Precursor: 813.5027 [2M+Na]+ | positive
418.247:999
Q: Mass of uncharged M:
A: 395.2573
Q: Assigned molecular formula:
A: C24H33N3O2
Q: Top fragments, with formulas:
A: 418.247 C24H33N3NaO2+
Q: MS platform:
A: Bruker timsTOF Pro 2
Q: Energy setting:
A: 60 eV
Q: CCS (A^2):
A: 279.2
